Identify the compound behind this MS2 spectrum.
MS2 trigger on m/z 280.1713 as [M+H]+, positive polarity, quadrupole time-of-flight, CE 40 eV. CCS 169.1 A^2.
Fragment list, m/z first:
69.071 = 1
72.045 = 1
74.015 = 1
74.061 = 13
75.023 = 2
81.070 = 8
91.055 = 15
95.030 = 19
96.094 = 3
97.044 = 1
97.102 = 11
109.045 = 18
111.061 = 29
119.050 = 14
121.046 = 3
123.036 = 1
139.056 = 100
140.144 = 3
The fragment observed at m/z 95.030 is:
C6H4F+
Neutral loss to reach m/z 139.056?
C8H15NO
Hallmark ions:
109.045 = fluorobenzyl
What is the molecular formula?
C16H22FNO2
Calc. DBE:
6
Predicted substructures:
amide, benzene ring, aryl fluoride
Any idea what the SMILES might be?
CC(Oc1ccc(F)cc1)C(=O)NC1CCCCC1C
Structure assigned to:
2-(4-fluorophenoxy)-N-(2-methylcyclohexyl)propanamide
